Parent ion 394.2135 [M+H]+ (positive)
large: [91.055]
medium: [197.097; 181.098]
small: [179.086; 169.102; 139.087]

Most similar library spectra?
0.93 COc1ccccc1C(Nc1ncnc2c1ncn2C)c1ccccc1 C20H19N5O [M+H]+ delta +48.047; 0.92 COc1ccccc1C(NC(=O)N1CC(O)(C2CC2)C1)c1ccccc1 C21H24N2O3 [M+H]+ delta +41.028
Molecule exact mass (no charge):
393.2052
Candidate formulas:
C23H27N3O3 (+2.5 ppm), C12H27N9O6 (-5.6 ppm), C20H29ClFN5 (-8.5 ppm); 61 CHNOPSFCl formulas within 10 ppm
What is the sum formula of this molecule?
C23H27N3O3
Peak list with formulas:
197.097 C14H13O+, 181.098 C9H13N2O2+, 179.086 C14H11+, 91.055 C7H7+
Compound:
N-[(2-methoxyphenyl)(phenyl)methyl]-3-oxo-2,8-diazaspiro[4.5]decane-8-carboxamide
Structural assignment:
COc1ccccc1C(NC(=O)N1CCC2(CC1)CNC(=O)C2)c1ccccc1
Which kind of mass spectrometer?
Bruker timsTOF Pro 2
CE:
40 eV
CCS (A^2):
203.5
